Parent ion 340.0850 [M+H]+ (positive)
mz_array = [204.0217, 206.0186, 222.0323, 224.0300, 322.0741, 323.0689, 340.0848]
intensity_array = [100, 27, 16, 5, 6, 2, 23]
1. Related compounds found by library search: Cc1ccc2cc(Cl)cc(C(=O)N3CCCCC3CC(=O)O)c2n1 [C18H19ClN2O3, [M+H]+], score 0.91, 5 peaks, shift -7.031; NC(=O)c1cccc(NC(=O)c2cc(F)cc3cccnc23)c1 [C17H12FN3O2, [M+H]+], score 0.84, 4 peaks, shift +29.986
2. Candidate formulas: C18H14ClN3O2 (+0.8 ppm), C9H15F5N3O3P (+1.8 ppm), C15H15ClFN3O3 (-2.6 ppm), C16H18FNO2S2 (+4.2 ppm); 89 CHNOPSFCl formulas within 10 ppm
3. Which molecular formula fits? C18H14ClN3O2
4. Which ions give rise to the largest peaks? 322.0741 C18H13ClN3O+; 204.0217 C11H7ClNO+
5. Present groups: amide, benzene ring, pyridine, aryl chloride
6. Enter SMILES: Cc1ccc2cc(Cl)cc(C(=O)Nc3cccc(C(N)=O)c3)c2n1
7. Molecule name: N-(3-carbamoylphenyl)-6-chloro-2-methylquinoline-8-carboxamide
8. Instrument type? Bruker timsTOF Pro 2
9. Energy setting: 20 eV
10. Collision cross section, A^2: 182.5
